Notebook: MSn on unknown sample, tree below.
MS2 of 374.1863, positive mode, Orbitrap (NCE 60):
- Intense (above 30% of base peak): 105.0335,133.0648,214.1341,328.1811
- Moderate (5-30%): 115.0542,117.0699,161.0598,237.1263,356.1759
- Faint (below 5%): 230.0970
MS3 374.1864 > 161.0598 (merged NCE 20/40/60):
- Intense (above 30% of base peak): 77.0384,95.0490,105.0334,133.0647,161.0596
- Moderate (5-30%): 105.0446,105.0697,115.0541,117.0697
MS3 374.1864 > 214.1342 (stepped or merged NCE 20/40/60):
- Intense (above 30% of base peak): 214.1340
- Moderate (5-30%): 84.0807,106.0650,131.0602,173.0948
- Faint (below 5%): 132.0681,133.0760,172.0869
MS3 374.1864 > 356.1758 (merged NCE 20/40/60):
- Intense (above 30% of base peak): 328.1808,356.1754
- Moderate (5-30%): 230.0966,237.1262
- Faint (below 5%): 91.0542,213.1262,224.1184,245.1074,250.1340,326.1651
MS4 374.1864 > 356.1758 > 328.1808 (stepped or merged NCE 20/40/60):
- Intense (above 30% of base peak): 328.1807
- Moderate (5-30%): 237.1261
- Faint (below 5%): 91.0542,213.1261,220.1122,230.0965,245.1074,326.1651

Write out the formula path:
C23H24N3O2+ -(C13H15N3)-> C10H9O2+
C23H24N3O2+ -(C10H8O2)-> C13H16N3+
C23H24N3O2+ -(H2O)-> C23H22N3O+ -(CO)-> C22H22N3+
In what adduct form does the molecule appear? [M+H]+. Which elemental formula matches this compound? C23H23N3O2. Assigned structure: O=C(CCC(=O)c1ccccc1)Nc1ccccc1-c1cn2c(n1)CCCC2.
